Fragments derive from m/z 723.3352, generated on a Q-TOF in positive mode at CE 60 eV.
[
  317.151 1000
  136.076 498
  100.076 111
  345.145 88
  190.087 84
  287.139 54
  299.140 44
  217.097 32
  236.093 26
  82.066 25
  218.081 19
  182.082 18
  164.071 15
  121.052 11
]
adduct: [2M+H]+
formula: C18H23N3O5
fragments: 345.145 C18H21N2O5+; 299.140 C17H19N2O3+; 287.139 C16H19N2O3+; 217.097 C12H13N2O2+; 190.087 C11H12NO2+; 136.076 C8H10NO+; 100.076 C5H10NO+
groups: amide; lactam; methoxy; benzene ring
smiles: O(C)c1ccccc1N1CC(C(=O)NC2(C(N)=O)CCOCC2)CC1=O
